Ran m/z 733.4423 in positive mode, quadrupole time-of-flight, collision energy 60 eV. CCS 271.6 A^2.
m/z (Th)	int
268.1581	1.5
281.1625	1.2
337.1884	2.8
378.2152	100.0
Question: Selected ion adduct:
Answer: [2M+Na]+
Question: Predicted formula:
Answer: C21H29N3O2
Question: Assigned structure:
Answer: Cc1ccc(C(=O)N2CC(C)CC(C)C2)cc1NCc1c(C)noc1C
